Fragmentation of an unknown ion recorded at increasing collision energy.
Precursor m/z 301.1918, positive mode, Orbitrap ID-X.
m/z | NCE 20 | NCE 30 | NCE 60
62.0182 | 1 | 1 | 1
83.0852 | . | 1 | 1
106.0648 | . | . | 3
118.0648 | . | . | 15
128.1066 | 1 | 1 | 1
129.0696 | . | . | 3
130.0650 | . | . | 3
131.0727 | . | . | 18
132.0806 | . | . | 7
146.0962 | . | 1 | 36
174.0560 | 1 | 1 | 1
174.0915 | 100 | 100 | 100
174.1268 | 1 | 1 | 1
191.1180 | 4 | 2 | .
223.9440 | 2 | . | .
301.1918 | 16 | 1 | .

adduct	[M+H]+
fragments	174.0915 C11H12NO+, 146.0962 C10H12N+, 131.0727 C9H9N+, 118.0648 C8H8N+
formula	C18H24N2O2
smiles	C(=O)(NC1CC(=O)N(c2ccc(C)cc2)C1)C1CCCCC1
